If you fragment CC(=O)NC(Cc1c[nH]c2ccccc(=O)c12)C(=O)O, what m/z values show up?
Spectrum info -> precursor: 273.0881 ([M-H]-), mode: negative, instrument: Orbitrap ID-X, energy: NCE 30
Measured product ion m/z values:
• 58.029 [19]
• 59.014 [99]
• 74.024 [7]
• 144.045 [22]
• 170.061 [44]
• 185.072 [100]
• 187.087 [7]
• 211.087 [8]
• 214.050 [6]
• 229.097 [51]
• 231.077 [18]
• 273.087 [40]
